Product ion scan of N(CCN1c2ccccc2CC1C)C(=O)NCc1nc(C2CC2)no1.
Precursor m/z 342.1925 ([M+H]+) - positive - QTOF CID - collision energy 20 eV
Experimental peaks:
Minor	127.051, 140.081
Moderate	99.056, 160.112
Major	177.139, 203.118, 209.104, 342.193
